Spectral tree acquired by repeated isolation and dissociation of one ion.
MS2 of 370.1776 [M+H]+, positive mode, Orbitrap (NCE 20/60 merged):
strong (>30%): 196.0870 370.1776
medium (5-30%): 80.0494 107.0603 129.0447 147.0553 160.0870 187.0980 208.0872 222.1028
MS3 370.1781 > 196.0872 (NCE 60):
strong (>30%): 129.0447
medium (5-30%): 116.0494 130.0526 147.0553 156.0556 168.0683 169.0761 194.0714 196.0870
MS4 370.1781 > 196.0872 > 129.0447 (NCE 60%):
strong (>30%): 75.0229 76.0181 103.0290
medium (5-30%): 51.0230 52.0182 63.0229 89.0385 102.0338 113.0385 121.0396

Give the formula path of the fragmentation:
C21H20N7+ -(C9H10N4)-> C12H10N3+
Determine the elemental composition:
C21H19N7
Molecular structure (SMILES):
Cc1ncc(C)n2nc(C3CC3c3nc4c5cccnc5ccn4c3C)nc12
